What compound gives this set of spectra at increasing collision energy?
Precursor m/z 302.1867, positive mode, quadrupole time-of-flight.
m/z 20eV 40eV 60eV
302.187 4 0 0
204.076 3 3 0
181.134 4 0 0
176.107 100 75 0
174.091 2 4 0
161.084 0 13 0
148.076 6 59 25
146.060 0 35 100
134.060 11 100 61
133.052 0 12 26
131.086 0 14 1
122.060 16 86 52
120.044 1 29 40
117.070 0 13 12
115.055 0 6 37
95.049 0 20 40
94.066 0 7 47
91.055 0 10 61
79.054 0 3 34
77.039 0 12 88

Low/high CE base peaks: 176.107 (C11H14NO+) / 146.060 (C9H8NO+).
ADDUCT: [M+H]+
FRAGMENTS: 176.107 C11H14NO+; 161.084 C10H11NO+; 148.076 C9H10NO+; 146.060 C9H8NO+; 134.060 C8H8NO+; 133.052 C8H7NO+; 131.086 C10H11+; 122.060 C7H8NO+
FORMULA: C17H23N3O2
SMILES: CC(C)Cc1noc(CNc2ccccc2OCC2CC2)n1
